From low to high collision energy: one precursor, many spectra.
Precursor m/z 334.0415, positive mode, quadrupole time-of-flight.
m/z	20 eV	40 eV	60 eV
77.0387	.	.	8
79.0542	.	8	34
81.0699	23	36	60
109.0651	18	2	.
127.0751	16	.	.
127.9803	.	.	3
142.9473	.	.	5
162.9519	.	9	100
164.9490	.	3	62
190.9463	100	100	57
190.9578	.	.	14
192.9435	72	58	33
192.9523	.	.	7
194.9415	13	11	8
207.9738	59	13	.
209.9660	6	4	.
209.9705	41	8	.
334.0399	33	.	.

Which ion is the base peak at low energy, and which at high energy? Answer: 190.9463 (C7H2Cl2FO+) and 162.9519 (C6H2Cl2F+), respectively.
adduct: [M+H]+
fragments: 207.9738 C7H5Cl2FNO+, 190.9463 C7H2Cl2FO+, 162.9519 C6H2Cl2F+, 127.0751 C7H11O2+, 109.0651 C7H9O+, 81.0699 C6H9+, 79.0542 C6H7+
formula: C14H14Cl2FNO3
smiles: O=C(NC1CCC(C(=O)O)CC1)c1cc(F)c(Cl)cc1Cl
